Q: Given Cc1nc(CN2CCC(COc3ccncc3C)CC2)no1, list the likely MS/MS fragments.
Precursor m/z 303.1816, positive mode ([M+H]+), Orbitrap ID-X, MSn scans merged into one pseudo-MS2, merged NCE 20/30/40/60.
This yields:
41.0386 ... 4
56.0130 ... 3
69.0697 ... 5
82.0650 ... 7
110.0963 ... 10
153.1021 ... 5
194.1287 ... 100
219.1492 ... 8
